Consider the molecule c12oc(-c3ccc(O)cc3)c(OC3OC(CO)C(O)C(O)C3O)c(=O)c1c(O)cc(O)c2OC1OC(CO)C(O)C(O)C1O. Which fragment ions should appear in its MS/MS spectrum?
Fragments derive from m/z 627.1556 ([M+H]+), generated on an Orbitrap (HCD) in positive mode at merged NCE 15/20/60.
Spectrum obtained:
STRONG (> 30 %):
303.0499 [C15H11O7+], 465.1022 [C21H21O12+]
MEDIUM (5–30 %):
85.0279 [C4H5O2+]
WEAK (≤ 5 %):
69.0330 [C4H5O+], 97.0279 [C5H5O2+], 145.0490 [C6H9O4+], 169.0128
